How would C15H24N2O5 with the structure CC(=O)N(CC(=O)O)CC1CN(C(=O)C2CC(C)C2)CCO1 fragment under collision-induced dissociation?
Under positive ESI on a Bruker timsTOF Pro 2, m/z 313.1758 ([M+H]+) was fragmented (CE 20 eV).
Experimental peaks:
strong (>30%): 217.1190 [C9H17N2O4+] 271.1662 [C13H23N2O4+] 313.1765 [C15H25N2O5+]
medium (5-30%): 100.0764 [C5H10NO+] 114.0552 [C5H8NO2+] 171.1133 [C8H15N2O2+] 175.1083 [C7H15N2O3+] 182.1182 [C10H16NO2+] 196.1342 [C11H18NO2+] 199.1085 [C9H15N2O3+] 225.1609 [C12H21N2O2+] 267.1711 [C14H23N2O3+] 295.1656 [C15H23N2O4+]
weak (<5%): 98.0602 [C5H8NO+] 158.1181 [C8H16NO2+] 194.1187 [C11H16NO2+]
